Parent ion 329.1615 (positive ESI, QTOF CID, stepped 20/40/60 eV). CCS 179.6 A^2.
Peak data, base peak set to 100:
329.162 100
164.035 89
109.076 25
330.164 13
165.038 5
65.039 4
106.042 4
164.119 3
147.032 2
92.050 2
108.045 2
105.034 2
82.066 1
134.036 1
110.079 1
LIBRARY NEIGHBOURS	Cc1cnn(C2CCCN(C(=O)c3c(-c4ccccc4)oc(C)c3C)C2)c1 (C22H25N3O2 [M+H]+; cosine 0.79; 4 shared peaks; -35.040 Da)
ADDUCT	[M+H]+
FORMULA	C17H20N4O3
SMILES	Cc1cccc(C(=O)N2CCC(c3ccnn3C)CC2)c1[N+](=O)[O-]
